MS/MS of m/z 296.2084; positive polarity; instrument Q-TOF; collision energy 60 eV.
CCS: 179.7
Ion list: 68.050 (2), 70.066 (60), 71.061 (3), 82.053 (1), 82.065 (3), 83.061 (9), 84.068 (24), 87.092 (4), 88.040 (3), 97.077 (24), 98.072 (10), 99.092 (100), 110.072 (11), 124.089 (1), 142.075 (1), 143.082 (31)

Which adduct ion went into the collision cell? [M+H]+
Neutral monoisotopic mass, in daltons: 295.2008
Formula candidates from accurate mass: C14H25N5O2 (+1.0 ppm), C12H30N3O3P (-4.6 ppm), C13H30ClN3O2 (-5.2 ppm), C12H24F3N5 (+9.3 ppm); 7 CHNOPSFCl formulas within 10 ppm
Formula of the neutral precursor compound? C14H25N5O2
Major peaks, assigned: 143.082 C6H11N2O2+; 110.072 C5H8N3+; 99.092 C5H11N2+; 98.072 C4H8N3+; 97.077 C5H9N2+; 84.068 C4H8N2+; 83.061 C4H7N2+; 70.066 C4H8N+
2D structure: CCc1nc(CN2CCN(C(=O)OCC(C)C)CC2)n[nH]1
Name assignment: 2-methylpropyl 4-[(5-ethyl-1H-1,2,4-triazol-3-yl)methyl]piperazine-1-carboxylate
